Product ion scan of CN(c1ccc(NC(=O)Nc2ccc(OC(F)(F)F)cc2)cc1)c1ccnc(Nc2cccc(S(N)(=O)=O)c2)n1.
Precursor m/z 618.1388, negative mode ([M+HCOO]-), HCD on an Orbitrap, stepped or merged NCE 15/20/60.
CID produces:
79.981:5 = H2NO2S-|84.990:10 = CF3O-|132.056:6 = C7H6N3-|144.991:11|176.032:3|186.016:3|196.018:4|210.034:46|249.044:3|263.059:3|290.127:17|353.081:15|354.088:3|369.112:100|395.092:50|572.132:51 = C25H21F3N7O4S-
